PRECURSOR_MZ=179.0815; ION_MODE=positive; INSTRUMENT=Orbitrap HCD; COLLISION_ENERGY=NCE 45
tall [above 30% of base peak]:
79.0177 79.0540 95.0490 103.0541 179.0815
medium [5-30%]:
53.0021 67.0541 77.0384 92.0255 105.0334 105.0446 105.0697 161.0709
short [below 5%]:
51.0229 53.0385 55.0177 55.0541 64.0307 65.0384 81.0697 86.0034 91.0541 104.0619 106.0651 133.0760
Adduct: [M+H]+
Fragments: 161.0709 C9H9N2O+; 105.0446 C6H5N2+; 67.0541 C5H7+
Neutral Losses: H2O (water) to 161.0709; C3H6O2 (C3H6O2 (methyl acetate or propionic acid)) to 105.0446
Formula: C9H10N2O2
Smiles: O=C(O)c1cc2n(n1)CC1(CC1)C2
